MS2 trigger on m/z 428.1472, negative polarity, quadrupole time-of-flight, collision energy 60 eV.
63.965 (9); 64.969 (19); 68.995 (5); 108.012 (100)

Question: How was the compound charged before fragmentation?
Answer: [M+HCOO]-
Question: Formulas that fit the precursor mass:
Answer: C15H24F3N3O3S (-0.1 ppm), C16H27ClFNO6 (-5.5 ppm), C12H26Cl2F3N5O (+6.1 ppm), C9H25Cl2F2N9O (-9.7 ppm); 98 CHNOPSFCl formulas within 10 ppm
Question: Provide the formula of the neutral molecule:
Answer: C15H24F3N3O3S
Question: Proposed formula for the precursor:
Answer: C16H25F3N3O5S-
Question: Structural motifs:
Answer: sulfonamide, urea, pyrrolidine, trifluoromethyl
Question: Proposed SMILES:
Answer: CN(C)S(=O)(=O)C1CN(C(=O)NCC2=CCCCC2)CC1C(F)(F)F
